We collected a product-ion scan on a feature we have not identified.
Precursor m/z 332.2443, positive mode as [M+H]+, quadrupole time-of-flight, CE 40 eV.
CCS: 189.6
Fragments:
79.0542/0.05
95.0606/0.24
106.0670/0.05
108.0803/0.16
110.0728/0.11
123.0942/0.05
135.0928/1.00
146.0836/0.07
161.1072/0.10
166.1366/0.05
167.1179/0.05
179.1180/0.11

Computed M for [M+H]+: 332.2443 - 1.0073 = 331.2370
Candidates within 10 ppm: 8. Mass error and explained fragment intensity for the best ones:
C18H29N5O -0.6 ppm, 98%
C15H30FN5O2 -4.0 ppm, 41%
C16H34N3O2P -5.6 ppm, 38%
Preferred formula C18H29N5O -- -0.6 ppm, RDBE 7, strongest fragment support.
Here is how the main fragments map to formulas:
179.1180 C10H15N2O+, loss of C8H15N3
161.1072 C10H13N2+, loss of C8H17N3O
146.0836 C9H10N2+, loss of C9H20N3O
135.0928 C8H11N2+, loss of C10H19N3O
110.0728 C5H8N3+, loss of C13H22N2O
108.0803 C7H10N+, loss of C11H20N4O
95.0606 C5H7N2+, loss of C13H23N3O
Interpreted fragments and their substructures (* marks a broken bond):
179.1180 *CC1CCCOC1c1cnn(C)c1
135.0928 *c1cnn(CC(C)C)c1C
Record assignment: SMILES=C(C(C)C)n1ncc(NCC2CCCOC2c2cnn(C)c2)c1C; formula=C18H29N5O
